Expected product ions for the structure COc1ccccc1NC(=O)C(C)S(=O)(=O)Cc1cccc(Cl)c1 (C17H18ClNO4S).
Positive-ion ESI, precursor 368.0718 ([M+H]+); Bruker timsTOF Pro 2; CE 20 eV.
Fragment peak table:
```
368.073 | 43 C17H19ClNO4S+
350.062 | 37 C17H17ClNO3S+
304.109 | 20
303.103 | 25
286.100 | 35
248.085 | 59
179.095 | 100 C10H13NO2+
162.091 | 13 C10H12NO+
161.084 | 15 C10H11NO+
125.016 | 53 C7H6Cl+
124.076 | 48 C7H10NO+
123.069 | 22 C7H9NO+
```
CCS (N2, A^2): 172.1
